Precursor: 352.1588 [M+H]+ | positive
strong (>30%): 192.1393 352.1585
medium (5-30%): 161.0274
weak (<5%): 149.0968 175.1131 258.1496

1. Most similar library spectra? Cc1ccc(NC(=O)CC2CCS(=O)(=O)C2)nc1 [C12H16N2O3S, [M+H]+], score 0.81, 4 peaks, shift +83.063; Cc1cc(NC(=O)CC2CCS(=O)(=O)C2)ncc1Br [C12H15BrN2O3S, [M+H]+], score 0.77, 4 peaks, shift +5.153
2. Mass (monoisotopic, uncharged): 351.1504
3. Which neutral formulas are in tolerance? C18H25NO4S (+3.1 ppm), C11H20ClF2N9 (+4.8 ppm), C21H19F2N3 (-9.1 ppm); 52 CHNOPSFCl formulas within 10 ppm
4. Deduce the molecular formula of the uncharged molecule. C18H25NO4S
5. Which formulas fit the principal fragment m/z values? 192.1393 C12H18NO+; 161.0274 C6H9O3S+
6. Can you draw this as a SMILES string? COc1ccc2c(c1)CC(C)N(C(=O)CC1CCS(=O)(=O)C1)C2C
7. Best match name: 3-[2-(6-methoxy-1,3-dimethyl-1,2,3,4-tetrahydroisoquinolin-2-yl)-2-oxoethyl]-1lambda6-thiolane-1,1-dione
8. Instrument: Bruker timsTOF Pro 2
9. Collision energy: 20 eV
10. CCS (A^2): 183.3
